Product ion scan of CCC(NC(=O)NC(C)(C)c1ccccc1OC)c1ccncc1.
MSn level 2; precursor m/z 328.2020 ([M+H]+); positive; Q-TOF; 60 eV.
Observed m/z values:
91.055 = 1.00, 121.065 = 0.61, 79.042 = 0.27, 107.061 = 0.25, 134.048 = 0.24, 108.068 = 0.20, 106.053 = 0.18, 80.049 = 0.16, 135.092 = 0.11, 163.087 = 0.11, 115.055 = 0.08, 93.070 = 0.06, 77.039 = 0.05, 119.049 = 0.04, 118.065 = 0.04, 109.065 = 0.04
Ion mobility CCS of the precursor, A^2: 181.4
